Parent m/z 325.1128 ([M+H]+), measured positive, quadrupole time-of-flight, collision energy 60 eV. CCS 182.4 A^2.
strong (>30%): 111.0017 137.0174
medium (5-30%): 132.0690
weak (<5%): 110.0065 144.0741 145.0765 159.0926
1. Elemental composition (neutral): C17H16N4OS
2. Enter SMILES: CCn1ccc2cc(NC(=O)Cc3cn4ccsc4n3)ccc21
